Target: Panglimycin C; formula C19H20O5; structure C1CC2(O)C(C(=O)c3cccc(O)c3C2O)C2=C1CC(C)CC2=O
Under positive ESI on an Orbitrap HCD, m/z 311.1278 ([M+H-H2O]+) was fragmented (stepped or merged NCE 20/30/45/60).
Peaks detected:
>30%: m/z 311.1282 [C19H19O4+]
5-30%: m/z 293.1176 [C19H17O3+] 223.0755 [C15H11O2+] 121.0281 [C7H5O2+] 275.1071 [C19H15O2+] 69.0332 [C4H5O+] 195.0804 [C14H11O+] 247.1117 [C18H15O+]
